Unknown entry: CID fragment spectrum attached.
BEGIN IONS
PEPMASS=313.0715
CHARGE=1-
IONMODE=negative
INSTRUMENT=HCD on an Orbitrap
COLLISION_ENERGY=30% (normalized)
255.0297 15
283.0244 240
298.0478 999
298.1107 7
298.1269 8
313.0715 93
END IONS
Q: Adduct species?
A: [M-H]-
Q: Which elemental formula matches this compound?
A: C17H14O6
Q: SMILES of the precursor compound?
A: COc1cc(O)c2c(=O)c(OC)c(-c3ccc(O)cc3)oc2c1
Q: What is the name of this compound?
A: Kumatakenin
